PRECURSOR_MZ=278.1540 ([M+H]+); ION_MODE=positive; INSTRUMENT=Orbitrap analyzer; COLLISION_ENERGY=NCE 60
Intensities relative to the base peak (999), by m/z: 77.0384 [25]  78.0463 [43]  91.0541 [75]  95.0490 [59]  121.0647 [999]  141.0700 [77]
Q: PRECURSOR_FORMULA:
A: C19H20NO+
Q: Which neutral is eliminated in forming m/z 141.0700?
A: C8H11NO
Q: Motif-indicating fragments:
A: 121.0647 = methoxybenzyl, 91.0541 = benzyl/tropylium, 77.0384 = phenyl
Q: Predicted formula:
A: C19H19NO
Q: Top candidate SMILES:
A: COc1ccc(CNCc2cccc3ccccc23)cc1
